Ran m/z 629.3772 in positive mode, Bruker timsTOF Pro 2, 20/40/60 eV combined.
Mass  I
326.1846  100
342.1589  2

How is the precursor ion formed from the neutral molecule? [2M+Na]+
Which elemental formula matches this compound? C17H25N3O2
Peak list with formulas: 326.1846 C17H25N3NaO2+
Write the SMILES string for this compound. CC(=O)NC1(c2noc(C3(C)CC=CCC3)n2)CCCCC1
